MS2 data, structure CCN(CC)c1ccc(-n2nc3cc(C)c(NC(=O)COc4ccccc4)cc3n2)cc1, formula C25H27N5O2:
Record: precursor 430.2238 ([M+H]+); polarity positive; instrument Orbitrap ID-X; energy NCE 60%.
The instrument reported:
106.065 ... 180 <C7H8N+>; 120.080 ... 92 <C8H10N+>; 121.088 ... 248 <C8H11N+>; 135.092 ... 80; 250.097 ... 81 <C15H12N3O+>; 252.125 ... 81; 264.123 ... 83 <C15H14N5+>; 266.140 ... 257 <C15H16N5+>; 278.104 ... 423; 280.156 ... 493 <C16H18N5+>; 292.120 ... 128 <C16H14N5O+>; 293.128 ... 126; 294.135 ... 378 <C16H16N5O+>; 308.150 ... 221 <C17H18N5O+>; 386.161 ... 999 <C22H20N5O2+>; 401.184 ... 183 <C23H23N5O2+>
